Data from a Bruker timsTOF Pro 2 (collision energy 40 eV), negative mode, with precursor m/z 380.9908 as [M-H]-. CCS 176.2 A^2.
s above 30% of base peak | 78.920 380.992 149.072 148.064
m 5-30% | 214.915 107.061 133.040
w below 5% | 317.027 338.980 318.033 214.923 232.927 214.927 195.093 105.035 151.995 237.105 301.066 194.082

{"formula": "C15H15BrN2O3S", "smiles": "CC(=O)Nc1cccc(NS(=O)(=O)c2cc(Br)ccc2C)c1"}
